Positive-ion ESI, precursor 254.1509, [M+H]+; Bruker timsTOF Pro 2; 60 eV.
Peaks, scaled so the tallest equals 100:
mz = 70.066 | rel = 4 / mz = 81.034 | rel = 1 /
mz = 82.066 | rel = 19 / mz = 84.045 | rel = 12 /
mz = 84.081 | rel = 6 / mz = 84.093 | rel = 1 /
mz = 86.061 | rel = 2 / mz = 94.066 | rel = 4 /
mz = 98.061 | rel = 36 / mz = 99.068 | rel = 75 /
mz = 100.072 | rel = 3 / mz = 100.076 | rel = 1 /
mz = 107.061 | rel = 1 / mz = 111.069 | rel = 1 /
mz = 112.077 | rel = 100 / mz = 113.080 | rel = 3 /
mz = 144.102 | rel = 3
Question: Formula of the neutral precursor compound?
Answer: C12H19N3O3
Question: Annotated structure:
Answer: COCC1CN(Cc2noc(C3CC3)n2)CCO1
